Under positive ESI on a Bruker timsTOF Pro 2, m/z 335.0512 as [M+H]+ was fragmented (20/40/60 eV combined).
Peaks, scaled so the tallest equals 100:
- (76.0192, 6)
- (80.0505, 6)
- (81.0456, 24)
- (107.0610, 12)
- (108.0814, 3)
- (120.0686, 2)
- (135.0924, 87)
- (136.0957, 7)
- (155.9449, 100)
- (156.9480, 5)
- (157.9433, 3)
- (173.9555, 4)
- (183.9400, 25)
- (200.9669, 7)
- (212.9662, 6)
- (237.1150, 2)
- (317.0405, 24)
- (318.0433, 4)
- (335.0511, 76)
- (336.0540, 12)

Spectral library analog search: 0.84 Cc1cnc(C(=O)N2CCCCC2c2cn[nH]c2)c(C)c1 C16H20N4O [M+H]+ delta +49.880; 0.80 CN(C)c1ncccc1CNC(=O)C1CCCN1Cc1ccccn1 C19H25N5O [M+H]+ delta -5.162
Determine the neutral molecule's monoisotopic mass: 334.0429
Elemental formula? C14H15BrN4O
Precursor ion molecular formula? C14H16BrN4O+
Peak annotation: 317.0405 C14H14BrN4+, 183.9400 C6H3BrNO+, 155.9449 C5H3BrN+, 135.0924 C8H11N2+, 81.0456 C4H5N2+
Best-matching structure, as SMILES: O=C(c1ncccc1Br)N1CCCCC1c1cc[nH]n1
